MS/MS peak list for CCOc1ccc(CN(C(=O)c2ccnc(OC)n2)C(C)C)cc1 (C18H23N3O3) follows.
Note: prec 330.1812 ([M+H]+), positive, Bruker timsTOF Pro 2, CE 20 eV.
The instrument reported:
Big peaks, >30%: 111.0555 192.1387 330.1816. Mid-size peaks, 5-30%: 135.0807 231.1132. Small peaks, <5%: 107.0496 149.0966 150.0926.
